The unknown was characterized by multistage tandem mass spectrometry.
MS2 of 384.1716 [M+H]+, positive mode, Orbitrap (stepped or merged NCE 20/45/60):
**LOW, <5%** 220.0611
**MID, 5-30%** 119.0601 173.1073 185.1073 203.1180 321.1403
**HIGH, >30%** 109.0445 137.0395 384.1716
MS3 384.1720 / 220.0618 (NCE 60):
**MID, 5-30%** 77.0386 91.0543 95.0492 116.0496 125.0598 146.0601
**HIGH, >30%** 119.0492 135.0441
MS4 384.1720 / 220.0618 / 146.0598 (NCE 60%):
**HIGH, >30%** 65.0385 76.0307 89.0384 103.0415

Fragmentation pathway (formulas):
C21H23FN3O3+, minus C7H15FNO2 gives C14H8N2O+, minus C5N gives C9H8NO+
1. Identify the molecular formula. C21H22FN3O3
2. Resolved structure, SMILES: NC(=O)C1CCN(c2ccccc2NC(=O)C2Cc3cc(F)ccc3O2)CC1
